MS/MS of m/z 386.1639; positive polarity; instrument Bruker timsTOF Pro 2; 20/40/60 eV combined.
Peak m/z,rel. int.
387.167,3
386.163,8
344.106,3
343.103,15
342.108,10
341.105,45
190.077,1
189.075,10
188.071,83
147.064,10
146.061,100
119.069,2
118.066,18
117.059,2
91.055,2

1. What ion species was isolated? [M+H]+
2. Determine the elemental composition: C21H24ClN3O2
3. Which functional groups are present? amide; tertiary amine; benzene ring; aryl chloride
4. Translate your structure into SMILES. CC(=O)N1CCc2cc(C(=O)NCC(c3ccccc3Cl)N(C)C)ccc21
